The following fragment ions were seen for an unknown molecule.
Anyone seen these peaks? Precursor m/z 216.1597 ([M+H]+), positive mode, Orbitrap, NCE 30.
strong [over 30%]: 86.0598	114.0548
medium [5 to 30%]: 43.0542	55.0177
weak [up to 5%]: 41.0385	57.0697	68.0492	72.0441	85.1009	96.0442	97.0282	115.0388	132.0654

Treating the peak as [M+H]+ leaves a neutral of 216.1597 - 1.0073 = 215.1524 Da.
The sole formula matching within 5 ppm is C11H21NO3, at +1.3 ppm with RDBE 2.
Here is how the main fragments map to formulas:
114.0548 C5H8NO2+, loss of C6H14O
86.0598 C4H8NO+, loss of C7H14O2
68.0492 C4H6N+, loss of C7H16O3
55.0177 C3H3O+, loss of C8H19NO2
43.0542 C3H7+, loss of C8H15NO3
Each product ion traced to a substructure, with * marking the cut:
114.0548 *C(=O)CCC(=O)CN
86.0598 *CCC(=O)CN
Compound: Hexaminolevulinate. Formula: C11H21NO3. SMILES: CCCCCCOC(=O)CCC(=O)CN.
